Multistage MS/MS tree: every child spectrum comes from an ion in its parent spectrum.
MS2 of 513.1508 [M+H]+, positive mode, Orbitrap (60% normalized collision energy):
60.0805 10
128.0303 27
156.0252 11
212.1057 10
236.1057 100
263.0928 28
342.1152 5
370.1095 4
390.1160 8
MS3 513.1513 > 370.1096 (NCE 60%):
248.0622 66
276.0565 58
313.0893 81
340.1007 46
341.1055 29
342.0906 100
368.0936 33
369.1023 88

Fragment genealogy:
C24H23F2N6O3S+ -(C3H10FNO2S)-> C21H13FN5O+
Formula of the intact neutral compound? C24H22F2N6O3S
Assign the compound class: Organic oxygen compounds > Organooxygen compounds > Carbonyl compounds
Candidate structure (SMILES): CCN(C)S(=O)(=O)Nc1ccc(F)c(C(=O)c2c[nH]c3ncc(-c4cnc(C5CC5)nc4)cc23)c1F
